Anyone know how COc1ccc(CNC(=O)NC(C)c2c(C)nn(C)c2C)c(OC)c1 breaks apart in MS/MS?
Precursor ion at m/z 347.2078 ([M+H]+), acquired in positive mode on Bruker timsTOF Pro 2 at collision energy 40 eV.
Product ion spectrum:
111.0919 25 C6H11N2+
121.0649 6 C8H9O+
137.1077 100 C8H13N2+
151.0756 14 C9H11O2+
180.1136 9 C9H14N3O+
CCS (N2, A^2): 182.1
